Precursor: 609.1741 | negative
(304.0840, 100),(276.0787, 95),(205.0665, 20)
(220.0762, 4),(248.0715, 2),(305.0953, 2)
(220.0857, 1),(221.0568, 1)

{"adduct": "[2M-H]-", "neutral_mass": "305.0913", "formula": "C16H11N5O2", "fragments": "304.0840 C16H10N5O2-; 220.0762 C15H10NO-", "smiles": "O=C(Nc1cccc(-c2nn[nH]n2)c1)c1cc2ccccc2o1", "instrument": "Bruker timsTOF Pro 2", "collision_energy": "40 eV", "ccs": "248.7"}
